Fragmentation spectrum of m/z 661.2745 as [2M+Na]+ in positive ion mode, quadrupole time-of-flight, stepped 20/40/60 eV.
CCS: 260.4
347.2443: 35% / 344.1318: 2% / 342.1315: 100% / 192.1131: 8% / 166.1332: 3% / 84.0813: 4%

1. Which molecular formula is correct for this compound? C17H21NO5
2. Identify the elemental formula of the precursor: C34H42N2NaO10+
3. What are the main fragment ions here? 342.1315 C17H21NNaO5+, 84.0813 C5H10N+
4. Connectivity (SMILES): c1cc(OCC(=O)O)c(OCC)cc1C(=O)N1CCC(=C)CC1
